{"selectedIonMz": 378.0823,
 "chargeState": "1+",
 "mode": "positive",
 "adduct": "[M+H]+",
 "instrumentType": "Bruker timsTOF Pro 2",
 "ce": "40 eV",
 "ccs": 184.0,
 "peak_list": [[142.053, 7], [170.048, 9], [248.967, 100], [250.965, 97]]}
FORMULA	C17H20BrN3O2
SMILES	c1cc(Br)ccc1-n1cc(C(=O)N(CC)CC2CCOC2)cn1
NAME	1-(4-bromophenyl)-N-ethyl-N-[(oxolan-3-yl)methyl]-1H-pyrazole-4-carboxamide
